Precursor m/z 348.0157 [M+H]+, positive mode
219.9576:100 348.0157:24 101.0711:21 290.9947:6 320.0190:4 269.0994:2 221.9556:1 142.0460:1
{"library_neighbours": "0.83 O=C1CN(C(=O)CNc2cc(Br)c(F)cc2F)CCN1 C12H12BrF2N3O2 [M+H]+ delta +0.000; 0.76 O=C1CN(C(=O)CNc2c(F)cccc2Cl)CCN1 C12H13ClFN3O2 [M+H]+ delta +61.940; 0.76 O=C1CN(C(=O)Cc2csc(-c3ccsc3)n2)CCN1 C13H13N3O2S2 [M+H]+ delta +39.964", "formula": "C12H12BrF2N3O2", "smiles": "c1c(F)cc(Br)c(NCC(=O)N2CCNC(=O)C2)c1F", "name": "4-{2-[(2-bromo-4,6-difluorophenyl)amino]acetyl}piperazin-2-one", "instrument": "Bruker timsTOF Pro 2", "collision_energy": "20 eV", "ccs": "168.3"}
